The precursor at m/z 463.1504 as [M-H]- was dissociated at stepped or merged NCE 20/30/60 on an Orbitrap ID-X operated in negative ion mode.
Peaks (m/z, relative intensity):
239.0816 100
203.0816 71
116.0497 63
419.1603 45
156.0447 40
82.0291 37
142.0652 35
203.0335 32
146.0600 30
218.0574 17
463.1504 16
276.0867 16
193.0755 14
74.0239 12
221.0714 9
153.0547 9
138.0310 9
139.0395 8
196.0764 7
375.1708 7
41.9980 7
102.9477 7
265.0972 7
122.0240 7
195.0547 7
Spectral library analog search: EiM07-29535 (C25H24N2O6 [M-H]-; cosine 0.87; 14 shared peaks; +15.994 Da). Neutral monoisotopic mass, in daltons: 464.1584. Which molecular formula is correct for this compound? C25H24N2O7. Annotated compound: EiM07-20344. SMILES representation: COc1cc(OC)c2c(C)c(CC(=O)NC(Cc3c[nH]c4ccccc34)C(=O)O)c(=O)oc2c1.
